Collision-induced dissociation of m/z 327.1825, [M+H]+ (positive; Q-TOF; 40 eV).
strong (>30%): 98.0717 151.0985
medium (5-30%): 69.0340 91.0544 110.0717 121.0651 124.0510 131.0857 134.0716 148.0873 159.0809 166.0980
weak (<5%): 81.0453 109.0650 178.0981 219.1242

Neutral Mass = 326.1743
Precursor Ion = C18H23N4O2+
Fragments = 166.0980 C8H12N3O+; 151.0985 C7H11N4+; 124.0510 C5H6N3O+; 121.0651 C8H9O+; 98.0717 C4H8N3+
Formula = C18H22N4O2
Rdbe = 10
Groups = amide; nitrile; benzene ring; pyrazole
Smiles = Cc1cc(NC(=O)CCCOc2ccccc2C)n(CCC#N)n1
